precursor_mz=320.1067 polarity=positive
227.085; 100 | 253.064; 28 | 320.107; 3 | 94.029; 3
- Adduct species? [M+H]+
- Neutral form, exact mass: 319.0991
- Molecular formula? C15H17N3O3S
- Structural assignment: c1ccc(C(=O)N2CCC(c3nc(C)c(C(=O)O)s3)CC2)[nH]1
- Instrument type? Orbitrap ID-X
- Collision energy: 20% (normalized)
